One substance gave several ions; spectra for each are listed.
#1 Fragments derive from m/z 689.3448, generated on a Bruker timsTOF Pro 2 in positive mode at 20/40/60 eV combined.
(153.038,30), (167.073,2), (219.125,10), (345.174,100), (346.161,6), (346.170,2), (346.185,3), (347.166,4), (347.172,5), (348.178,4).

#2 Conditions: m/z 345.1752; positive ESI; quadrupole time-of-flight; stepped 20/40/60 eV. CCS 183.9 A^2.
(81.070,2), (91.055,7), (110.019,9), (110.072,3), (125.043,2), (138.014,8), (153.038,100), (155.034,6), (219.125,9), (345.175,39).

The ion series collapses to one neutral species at 344.1688 from 689.3448 as [2M+H]+; 344.1679 from 345.1752 as [M+H]+.
{"formula": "C18H24N4OS", "fragments": "from the [2M+H]+ precursor, 345.174 C18H25N4OS+, 219.125 C11H15N4O+, 153.038 C8H9OS+", "smiles": "CCc1sc(C(=O)N2CCC(Nc3ccc(C)nn3)CC2)cc1C", "name": "N-[1-(5-ethyl-4-methylthiophene-2-carbonyl)piperidin-4-yl]-6-methylpyridazin-3-amine"}
